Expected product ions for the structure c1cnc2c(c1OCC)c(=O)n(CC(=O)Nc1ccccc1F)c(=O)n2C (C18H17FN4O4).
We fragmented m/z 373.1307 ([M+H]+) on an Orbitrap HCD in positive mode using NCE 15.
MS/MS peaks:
    {373.130, 7%} "C18H18FN4O4+"
    {345.099, 5%} "C16H14FN4O4+"
    {262.082, 100%} "C12H12N3O4+"
    {252.098, 13%}
    {234.088, 12%} "C11H12N3O3+"
    {222.087, 23%} "C10H12N3O3+"
